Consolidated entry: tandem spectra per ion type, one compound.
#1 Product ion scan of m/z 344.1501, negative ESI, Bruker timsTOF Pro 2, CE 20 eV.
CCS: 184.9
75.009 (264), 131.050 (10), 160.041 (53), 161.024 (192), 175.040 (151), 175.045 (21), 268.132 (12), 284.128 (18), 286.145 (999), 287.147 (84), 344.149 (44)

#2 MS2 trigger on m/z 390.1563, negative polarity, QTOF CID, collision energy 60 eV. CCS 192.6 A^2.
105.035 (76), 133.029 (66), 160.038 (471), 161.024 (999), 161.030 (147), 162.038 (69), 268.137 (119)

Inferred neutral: 345.1574 from 344.1501 as [M-H]-; 345.1581 from 390.1563 as [M+HCOO]-
FORMULA: C19H23NO5
FRAGMENTS: from the [M+HCOO]- precursor, 161.024 C9H5O3-, 133.029 C8H5O2-
SMILES: O=C(COc1ccc2ccc(=O)oc2c1)NCCCC1CCCC1O
